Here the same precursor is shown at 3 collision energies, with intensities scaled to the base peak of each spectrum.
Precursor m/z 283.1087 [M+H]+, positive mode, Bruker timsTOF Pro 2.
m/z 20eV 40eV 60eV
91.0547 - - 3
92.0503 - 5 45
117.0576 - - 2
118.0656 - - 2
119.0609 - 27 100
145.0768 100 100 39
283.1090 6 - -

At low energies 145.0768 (C9H9N2+) dominates the spectrum; 119.0609 (C7H7N2+) does so at high energies.
- Fragment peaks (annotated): 145.0768 C9H9N2+; 119.0609 C7H7N2+
- Give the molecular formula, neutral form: C16H14N2O3
- Best-matching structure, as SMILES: Cc1cccn2cc(COC(=O)c3cccc(O)c3)nc12
- Known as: {8-methylimidazo[1,2-a]pyridin-2-yl}methyl 3-hydroxybenzoate
